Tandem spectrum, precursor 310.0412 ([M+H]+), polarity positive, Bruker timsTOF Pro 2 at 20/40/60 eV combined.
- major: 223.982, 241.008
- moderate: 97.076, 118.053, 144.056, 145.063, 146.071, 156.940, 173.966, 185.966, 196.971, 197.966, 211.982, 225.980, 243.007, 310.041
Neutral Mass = 309.0338
Precursor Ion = C10H13BrN7+
Fragments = 241.008 C8H10BrN4+, 223.982 C8H7BrN3+, 185.966 C5H5BrN3+, 173.966 C4H5BrN3+, 156.940 C4H2BrN2+
Formula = C10H12BrN7
Groups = primary amine, aniline nitrogen, pyrrolidine, pyrimidine, aryl bromide
Smiles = NC1CN(c2ncc(Br)cn2)CC1n1ccnn1
